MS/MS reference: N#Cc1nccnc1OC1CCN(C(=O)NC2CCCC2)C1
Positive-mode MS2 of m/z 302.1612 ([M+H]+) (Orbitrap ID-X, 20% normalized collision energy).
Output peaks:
strong (>30%): 70.0651 [C4H8N+] 191.0928 [C9H11N4O+]
medium (5-30%): 217.0721 [C10H9N4O2+] 234.0987 [C10H12N5O2+] 302.1613 [C15H20N5O2+]
weak (<5%): 181.1336 [C10H17N2O+] 224.1264
